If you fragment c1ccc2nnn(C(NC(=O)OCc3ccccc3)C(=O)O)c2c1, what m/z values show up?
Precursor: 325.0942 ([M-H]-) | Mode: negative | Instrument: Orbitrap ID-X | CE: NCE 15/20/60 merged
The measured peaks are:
Strong [30-100%]: 206.0454 [C10H8NO4-] 173.0465 [C8H5N4O-] 118.0407 [C6H4N3-] 41.9980 [CNO-]
Medium [5-30%]: 217.0360 [C9H5N4O3-] 107.0498 [C7H7O-]
Weak [0-5%]: 135.0450 [C8H7O2-] 100.0038 [C3H2NO3-]
